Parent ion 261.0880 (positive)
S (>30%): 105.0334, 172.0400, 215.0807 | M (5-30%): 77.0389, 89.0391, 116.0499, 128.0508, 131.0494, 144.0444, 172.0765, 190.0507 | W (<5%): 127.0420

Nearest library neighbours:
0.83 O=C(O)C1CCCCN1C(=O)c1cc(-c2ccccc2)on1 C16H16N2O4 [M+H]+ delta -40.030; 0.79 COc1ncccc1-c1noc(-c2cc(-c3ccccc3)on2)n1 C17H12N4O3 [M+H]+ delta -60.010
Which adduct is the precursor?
[M+H]+
Formula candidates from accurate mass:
C12H17ClO4 (-3.1 ppm), C13H12N2O4 (+3.9 ppm), C14H13FN2S (+9.1 ppm); 28 CHNOPSFCl formulas within 10 ppm
Provide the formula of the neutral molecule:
C13H12N2O4
Main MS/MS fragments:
215.0807 C12H11N2O2+, 172.0400 C10H6NO2+, 144.0444 C9H6NO+, 128.0508 C9H6N+, 127.0420 C9H5N+, 116.0499 C8H6N+, 77.0389 C6H5+
Which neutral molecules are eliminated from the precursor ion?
CH2O2 (formic acid (or H2O + CO)) to 215.0807
Groups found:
carboxylic acid; amide; benzene ring
Proposed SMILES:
CC(NC(=O)c1cc(-c2ccccc2)on1)C(=O)O
Identified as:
2-[(5-phenyl-1,2-oxazol-3-yl)formamido]propanoic acid
MS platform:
Bruker timsTOF Pro 2
Energy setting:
stepped 20/40/60 eV
CCS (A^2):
159.7
